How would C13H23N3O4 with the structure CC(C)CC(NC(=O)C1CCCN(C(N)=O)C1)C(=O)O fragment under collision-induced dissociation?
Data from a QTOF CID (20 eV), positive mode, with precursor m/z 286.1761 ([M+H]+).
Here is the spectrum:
Peak m/z	86.097	112.077	127.088	128.072	155.082	156.066	167.082	197.166	223.145	240.171	241.155	251.140	269.150	286.177
I(rel)	10	2	2	2	25	7	5	9	100	14	62	3	10	11
